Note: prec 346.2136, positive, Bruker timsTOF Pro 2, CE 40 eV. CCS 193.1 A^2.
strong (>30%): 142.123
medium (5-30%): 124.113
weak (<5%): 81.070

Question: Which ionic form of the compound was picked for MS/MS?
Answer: [M+H]+
Question: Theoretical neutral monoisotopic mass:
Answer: 345.2052
Question: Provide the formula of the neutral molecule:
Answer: C19H27N3O3
Question: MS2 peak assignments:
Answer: 142.123 C8H16NO+, 124.113 C8H14N+
Question: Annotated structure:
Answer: O=C(CN1CCCC(CCO)C1)Nc1ccccc1C(=O)NC1CC1
